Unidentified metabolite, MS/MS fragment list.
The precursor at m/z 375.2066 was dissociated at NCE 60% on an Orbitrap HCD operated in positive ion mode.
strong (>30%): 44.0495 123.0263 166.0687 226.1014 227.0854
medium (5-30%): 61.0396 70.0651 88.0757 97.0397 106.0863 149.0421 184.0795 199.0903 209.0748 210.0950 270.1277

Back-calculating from [M+H]+, 375.2066 - 1.0073 yields a neutral mass of 374.1993 Da.
Mass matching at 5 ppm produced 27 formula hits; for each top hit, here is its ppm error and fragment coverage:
C16H30N4O4S +1.5 ppm, 100%
C15H32ClFN2O5 +2.5 ppm, 66%
C14H32FN2O6P +3.0 ppm, 71%
Evidence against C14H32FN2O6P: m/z 166.0687 is matched only by C9H12NS+ from C16H30N4O4S.
The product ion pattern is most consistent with C16H30N4O4S (mass error +1.5 ppm, RDBE 4).
MS2 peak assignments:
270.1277 C12H20N3O2S+, loss of C4H11NO2
227.0854 C10H15N2O2S+, loss of C6H16N2O2
226.1014 C10H16N3OS+, loss of C6H15NO3
209.0748 C10H13N2OS+, loss of C6H18N2O3
166.0687 C9H12NS+, loss of C7H19N3O4
123.0263 C7H7S+, loss of C9H24N4O4
106.0863 C4H12NO2+, loss of C12H19N3O2S
88.0757 C4H10NO+, loss of C12H21N3O3S
44.0495 C2H6N+, loss of C14H25N3O4S
Substructures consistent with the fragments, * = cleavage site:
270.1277 *CCNC(=O)CCCCC1SCC2NC(=O)NC21
227.0854 *C(=O)CCCCC1SCC2NC(=O)NC21
106.0863 *OCCOCCN
88.0757 *CCOCCN
Candidate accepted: C12CSC(CCCCC(=O)NCCOCCOCCN)C1NC(=O)N2, C16H30N4O4S.
